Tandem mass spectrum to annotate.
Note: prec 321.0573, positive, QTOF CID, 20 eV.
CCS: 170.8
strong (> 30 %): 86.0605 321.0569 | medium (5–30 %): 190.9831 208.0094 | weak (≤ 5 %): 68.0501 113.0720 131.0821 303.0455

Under [M+H]+, neutral M equals 321.0573 - 1.0073 = 320.0500 Da.
Elemental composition C13H15Cl2FN2O2 (+1.8 ppm, RDBE 6), picked from 94 formulas within 10 ppm.
Subformula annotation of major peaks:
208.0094 C8H9Cl2FN+, loss of C5H7NO2
190.9831 C8H6Cl2F+, loss of C5H10N2O2
86.0605 C4H8NO+, loss of C9H8Cl2FNO
Portions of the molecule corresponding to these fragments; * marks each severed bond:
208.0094 *NC(C)c1c(Cl)ccc(F)c1Cl
190.9831 *C(C)c1c(Cl)ccc(F)c1Cl
86.0605 *C1CC(O)CN1
Structure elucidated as CC(NC(=O)C1CC(O)CN1)c1c(Cl)ccc(F)c1Cl; its formula is C13H15Cl2FN2O2.
